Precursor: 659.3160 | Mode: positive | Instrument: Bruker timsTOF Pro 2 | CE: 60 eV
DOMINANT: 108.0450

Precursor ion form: [2M+H]+
Neutral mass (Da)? 329.1540
Based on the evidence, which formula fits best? C18H20FN3O2
SMILES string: Cc1[nH]ccc1C(=O)NC1CCN(C(=O)c2ccccc2F)CC1
